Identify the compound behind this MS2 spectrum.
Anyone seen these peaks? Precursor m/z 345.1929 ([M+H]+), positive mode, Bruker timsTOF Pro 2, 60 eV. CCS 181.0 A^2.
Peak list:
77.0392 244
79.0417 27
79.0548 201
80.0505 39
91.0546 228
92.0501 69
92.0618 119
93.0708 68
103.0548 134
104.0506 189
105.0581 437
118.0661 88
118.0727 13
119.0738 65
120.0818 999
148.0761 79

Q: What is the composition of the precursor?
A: C18H25N4O3+
Q: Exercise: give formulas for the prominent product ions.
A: 120.0818 C8H10N+; 105.0581 C7H7N+; 77.0392 C6H5+
Q: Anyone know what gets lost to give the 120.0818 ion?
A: C10H15N3O3
Q: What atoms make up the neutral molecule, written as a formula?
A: C18H24N4O3
Q: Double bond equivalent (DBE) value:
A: 9
Q: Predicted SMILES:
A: CC(C)c1nnc(C2CN(C(=O)c3cccc(N(C)C)c3)CCO2)o1
